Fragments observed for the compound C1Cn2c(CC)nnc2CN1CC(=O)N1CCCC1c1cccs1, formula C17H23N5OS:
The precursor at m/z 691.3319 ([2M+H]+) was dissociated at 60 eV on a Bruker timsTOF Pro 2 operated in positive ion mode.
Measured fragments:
**big peaks, above 30% of base peak** 346.171 [C17H24N5OS+]
**mid-size peaks, 5-30%** 165.113 [C8H13N4+],180.083
**small peaks, below 5%** 152.107 [C9H14NO+],151.100,154.070 [C8H12NS+]
